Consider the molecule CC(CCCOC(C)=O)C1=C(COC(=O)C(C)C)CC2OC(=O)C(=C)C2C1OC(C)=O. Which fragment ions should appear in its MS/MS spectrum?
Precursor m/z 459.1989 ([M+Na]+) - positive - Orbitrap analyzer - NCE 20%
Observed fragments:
51.0233 = 3 <C4H3+>
267.1358 = 5 <C16H20NaO2+>
313.1411 = 3 <C17H22NaO4+>
399.1786 = 19 <C21H28NaO6+>
459.1994 = 100 <C23H32NaO8+>
